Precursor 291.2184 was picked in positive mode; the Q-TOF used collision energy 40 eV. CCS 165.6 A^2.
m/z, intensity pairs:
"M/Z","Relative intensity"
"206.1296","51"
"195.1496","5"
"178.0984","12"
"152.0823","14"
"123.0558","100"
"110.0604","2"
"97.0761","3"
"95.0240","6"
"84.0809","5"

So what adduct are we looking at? [M+H]+. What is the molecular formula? C16H26N4O. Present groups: amide, tertiary amine, piperidine, imidazole. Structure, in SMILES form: c1cn(CC)c(C(=O)N2CCCC(N3CCCCC3)C2)n1. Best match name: 1'-(1-ethyl-1H-imidazole-2-carbonyl)-1,3'-bipiperidine.
